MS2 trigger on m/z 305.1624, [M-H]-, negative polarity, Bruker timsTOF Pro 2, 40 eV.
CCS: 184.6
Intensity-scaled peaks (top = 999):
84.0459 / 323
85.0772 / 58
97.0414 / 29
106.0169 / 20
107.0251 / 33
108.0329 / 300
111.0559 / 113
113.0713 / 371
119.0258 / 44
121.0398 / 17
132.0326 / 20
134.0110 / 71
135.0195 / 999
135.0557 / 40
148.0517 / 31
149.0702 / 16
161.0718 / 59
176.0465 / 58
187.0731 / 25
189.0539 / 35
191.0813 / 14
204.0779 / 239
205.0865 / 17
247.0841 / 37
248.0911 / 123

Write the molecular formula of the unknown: C15H22N4O3. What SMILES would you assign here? CC(C)COc1ccc(NC(=O)N2CCNC(=O)C2C)cn1. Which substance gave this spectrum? 2-methyl-N-[6-(2-methylpropoxy)pyridin-3-yl]-3-oxopiperazine-1-carboxamide.
